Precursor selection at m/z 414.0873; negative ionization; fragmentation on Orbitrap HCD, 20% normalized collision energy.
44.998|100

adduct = [M+HCOO]-
formula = C16H17ClFN3O4
smiles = CCc1nnc(C2CC(O)CN2C(=O)COc2ccc(F)c(Cl)c2)o1
